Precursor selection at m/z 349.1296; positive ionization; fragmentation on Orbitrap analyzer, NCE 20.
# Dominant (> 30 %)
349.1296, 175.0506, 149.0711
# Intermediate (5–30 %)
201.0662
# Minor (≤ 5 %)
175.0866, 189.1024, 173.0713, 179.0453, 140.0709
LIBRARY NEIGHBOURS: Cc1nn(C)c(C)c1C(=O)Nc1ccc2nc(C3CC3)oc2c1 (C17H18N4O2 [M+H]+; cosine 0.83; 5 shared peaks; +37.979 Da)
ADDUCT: [M+H]+
CANDIDATE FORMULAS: C19H16N4O3 (+0.2 ppm), C11H26ClFN4OS2 (+0.8 ppm), C8H19ClF2N8O3 (-3.9 ppm), C14H16F4N4O2 (+4.0 ppm); 43 CHNOPSFCl formulas within 5 ppm
FORMULA: C19H16N4O3
SMILES: Cc1ccc(NC(=O)c2ccc3[nH]c(=O)n(C)c3c2)cc1-c1ncco1
